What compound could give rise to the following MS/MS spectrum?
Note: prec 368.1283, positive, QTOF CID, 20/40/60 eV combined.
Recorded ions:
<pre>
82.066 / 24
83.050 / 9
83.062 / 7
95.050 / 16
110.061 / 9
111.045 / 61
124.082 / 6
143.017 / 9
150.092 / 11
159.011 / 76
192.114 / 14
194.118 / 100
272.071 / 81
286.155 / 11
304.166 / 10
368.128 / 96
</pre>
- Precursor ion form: [M+H]+
- Neutral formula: C16H21N3O5S
- Give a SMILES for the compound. Cc1cc(S(=O)(=O)NCC2CCC(c3nc(C4CC4)no3)O2)c(C)o1
